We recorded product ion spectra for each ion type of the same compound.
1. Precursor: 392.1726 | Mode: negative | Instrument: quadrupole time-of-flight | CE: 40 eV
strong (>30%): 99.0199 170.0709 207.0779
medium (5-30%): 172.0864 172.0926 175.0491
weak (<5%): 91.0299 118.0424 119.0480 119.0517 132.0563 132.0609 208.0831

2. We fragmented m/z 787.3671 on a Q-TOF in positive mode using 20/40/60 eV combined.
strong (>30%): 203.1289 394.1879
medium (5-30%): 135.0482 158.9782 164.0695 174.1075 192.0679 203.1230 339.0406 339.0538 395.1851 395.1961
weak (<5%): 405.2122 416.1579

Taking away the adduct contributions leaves 393.1799 from 392.1726 as [M-H]-; 393.1799 from 787.3671 as [2M+H]+.
{"formula": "C21H23N5O3", "fragments": "from the [2M+H]+ precursor, 394.1879 C21H24N5O3+, 203.1289 C11H15N4+, 164.0695 C9H10NO2+", "smiles": "COc1ccccc1C(=O)NCC(=O)N1CCCC(c2nnc3ccccn23)C1", "name": "2-methoxy-N-[2-oxo-2-(3-{[1,2,4]triazolo[4,3-a]pyridin-3-yl}piperidin-1-yl)ethyl]benzamide"}
